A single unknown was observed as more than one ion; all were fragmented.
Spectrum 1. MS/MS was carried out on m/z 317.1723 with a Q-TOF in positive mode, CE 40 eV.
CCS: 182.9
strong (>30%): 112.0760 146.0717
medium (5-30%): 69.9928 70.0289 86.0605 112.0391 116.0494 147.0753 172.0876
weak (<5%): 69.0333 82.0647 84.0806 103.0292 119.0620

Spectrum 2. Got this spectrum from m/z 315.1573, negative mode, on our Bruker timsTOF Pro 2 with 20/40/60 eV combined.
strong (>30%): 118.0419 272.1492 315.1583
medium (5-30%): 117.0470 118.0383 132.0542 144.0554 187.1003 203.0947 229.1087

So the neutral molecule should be 316.1650 from 317.1723 as [M+H]+, 316.1646 from 315.1573 as [M-H]-.
What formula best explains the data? C15H20N6O2
Label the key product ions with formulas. from the [M+H]+ precursor, 172.0876 C10H10N3+, 146.0717 C8H8N3+, 112.0760 C6H10NO+, 112.0391 C5H6NO2+, 86.0605 C4H8NO+
Structure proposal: C(CCN1CCN(c2cc(C#N)ccn2)CC1)C(=O)NC(N)=O
